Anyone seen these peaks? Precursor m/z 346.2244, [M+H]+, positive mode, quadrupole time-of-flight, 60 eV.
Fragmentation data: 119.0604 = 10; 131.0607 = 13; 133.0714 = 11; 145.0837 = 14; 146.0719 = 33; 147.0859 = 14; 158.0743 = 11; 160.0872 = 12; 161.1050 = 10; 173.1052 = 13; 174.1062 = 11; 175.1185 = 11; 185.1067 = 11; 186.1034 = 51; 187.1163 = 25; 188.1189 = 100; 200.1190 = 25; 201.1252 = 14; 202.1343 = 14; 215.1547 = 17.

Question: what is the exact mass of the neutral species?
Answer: 345.2165
Question: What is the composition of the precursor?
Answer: C18H28N5O2+
Question: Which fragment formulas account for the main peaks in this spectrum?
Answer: 215.1547 C14H19N2+, 202.1343 C12H16N3+, 200.1190 C12H14N3+, 188.1189 C11H14N3+, 186.1034 C11H12N3+
Question: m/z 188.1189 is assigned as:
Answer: C11H14N3+
Question: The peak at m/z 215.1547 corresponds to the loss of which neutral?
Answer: C4H9N3O2
Question: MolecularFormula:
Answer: C18H27N5O2
Question: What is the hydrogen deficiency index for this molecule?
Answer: 8
Question: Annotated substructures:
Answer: amide; aniline nitrogen; urea; benzene ring; pyrrolidine
Question: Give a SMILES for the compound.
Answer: N1(c2cccc(N3CCCC3)c2NCC(=O)NC(=O)NC)CCCC1
Question: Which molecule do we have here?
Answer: 1-(2-{[2,6-bis(pyrrolidin-1-yl)phenyl]amino}acetyl)-3-methylurea
